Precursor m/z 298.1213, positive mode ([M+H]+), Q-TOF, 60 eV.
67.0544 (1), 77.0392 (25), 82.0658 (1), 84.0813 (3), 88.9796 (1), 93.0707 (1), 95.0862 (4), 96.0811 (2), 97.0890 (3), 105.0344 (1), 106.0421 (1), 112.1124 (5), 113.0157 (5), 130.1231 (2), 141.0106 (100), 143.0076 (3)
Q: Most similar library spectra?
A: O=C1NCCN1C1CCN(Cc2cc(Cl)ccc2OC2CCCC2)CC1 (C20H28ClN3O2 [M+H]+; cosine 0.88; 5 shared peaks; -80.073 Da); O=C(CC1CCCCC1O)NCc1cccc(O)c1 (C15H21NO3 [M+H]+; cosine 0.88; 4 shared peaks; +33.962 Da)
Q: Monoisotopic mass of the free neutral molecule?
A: 297.1132
Q: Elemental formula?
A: C15H20ClNO3
Q: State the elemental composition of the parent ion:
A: C15H21ClNO3+
Q: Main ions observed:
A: 141.0106 C7H6ClO+; 113.0157 C6H6Cl+; 77.0392 C6H5+
Q: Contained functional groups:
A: amide; phenol; alcohol; benzene ring; piperidine; aryl chloride
Q: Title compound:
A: 2-(2-chloro-4-hydroxyphenyl)-1-[2-(hydroxymethyl)-3-methylpiperidin-1-yl]ethan-1-one
Q: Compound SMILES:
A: c1(O)ccc(CC(=O)N2CCCC(C)C2CO)c(Cl)c1
